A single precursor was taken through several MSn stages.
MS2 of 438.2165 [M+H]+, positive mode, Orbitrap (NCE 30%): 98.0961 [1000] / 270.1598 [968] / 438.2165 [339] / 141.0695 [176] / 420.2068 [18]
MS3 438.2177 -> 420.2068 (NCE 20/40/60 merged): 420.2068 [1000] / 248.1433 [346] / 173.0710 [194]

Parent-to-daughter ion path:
C28H28N3O2+ -(H2O)-> C28H26N3O+
{"formula": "C28H27N3O2", "smiles": "O=C(Cc1cccc2ccccc12)N1CCC(Cn2nc(-c3ccccc3)ccc2=O)CC1"}
